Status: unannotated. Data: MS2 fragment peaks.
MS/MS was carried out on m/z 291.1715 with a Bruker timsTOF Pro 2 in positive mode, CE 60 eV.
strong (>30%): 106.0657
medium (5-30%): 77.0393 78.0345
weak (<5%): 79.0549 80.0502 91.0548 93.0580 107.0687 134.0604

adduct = [M+H]+
neutral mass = 290.1630
precursor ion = C16H23N2O3+
fragments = 106.0657 C7H8N+, 78.0345 C5H4N+, 77.0393 C6H5+
formula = C16H22N2O3
rdbe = 7
smiles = O=C(CCc1ccncc1)NC1CC(O)C12CCOCC2
